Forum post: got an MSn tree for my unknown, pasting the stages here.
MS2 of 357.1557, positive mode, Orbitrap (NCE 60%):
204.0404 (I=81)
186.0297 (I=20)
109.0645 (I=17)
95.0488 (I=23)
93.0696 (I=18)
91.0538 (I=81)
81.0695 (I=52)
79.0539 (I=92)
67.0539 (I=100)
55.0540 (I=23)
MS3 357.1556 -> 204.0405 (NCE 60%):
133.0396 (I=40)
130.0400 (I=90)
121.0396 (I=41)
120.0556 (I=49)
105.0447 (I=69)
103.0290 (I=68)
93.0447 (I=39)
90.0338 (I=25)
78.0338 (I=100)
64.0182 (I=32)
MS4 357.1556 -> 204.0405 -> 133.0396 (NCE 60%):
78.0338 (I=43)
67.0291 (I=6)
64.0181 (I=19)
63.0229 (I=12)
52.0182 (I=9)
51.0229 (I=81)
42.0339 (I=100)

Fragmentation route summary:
C18H21N4O4+ -(C9H15NO)-> C9H6N3O3+
{"adduct": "[M+H]+", "formula": "C18H20N4O4", "smiles": "Cc1cc(C(=O)NC2C3CCOC3C23CCC3)nc2[nH]c(=O)[nH]c(=O)c12"}
